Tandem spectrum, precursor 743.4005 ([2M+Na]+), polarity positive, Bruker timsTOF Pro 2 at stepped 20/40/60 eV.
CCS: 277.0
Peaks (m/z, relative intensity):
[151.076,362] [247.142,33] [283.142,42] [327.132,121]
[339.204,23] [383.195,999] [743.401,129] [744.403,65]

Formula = C20H28N2O4
Fragments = 383.195 C20H28N2NaO4+, 327.132 C16H20N2NaO4+, 283.142 C15H20N2NaO2+, 247.142 C12H20N2NaO2+, 151.076 C9H11O2+
Smiles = COc1ccc(COC(=O)c2cc(C(C)C)n(C(C)(C)C)n2)cc1OC
Name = (3,4-dimethoxyphenyl)methyl 1-tert-butyl-5-(propan-2-yl)-1H-pyrazole-3-carboxylate
